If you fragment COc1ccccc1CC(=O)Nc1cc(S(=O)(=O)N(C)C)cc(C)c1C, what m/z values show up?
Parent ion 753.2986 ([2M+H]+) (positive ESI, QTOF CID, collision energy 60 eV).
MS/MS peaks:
tall, 30-100%	121.065 / 240.139
medium, 5-30%	91.055 / 134.097 / 184.043 / 225.116 / 229.101 / 236.107 / 268.134
Ion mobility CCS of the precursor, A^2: 265.7
